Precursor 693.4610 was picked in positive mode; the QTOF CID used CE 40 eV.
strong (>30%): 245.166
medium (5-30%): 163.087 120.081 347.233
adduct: [2M+H]+
formula: C20H30N2O3
fragments: 245.166 C15H21N2O+; 163.087 C9H11N2O+; 120.081 C8H10N+
groups: urea, benzene ring
smiles: CC(NC(=O)NCc1ccc(COC2CCOCC2)cc1)C1CCC1
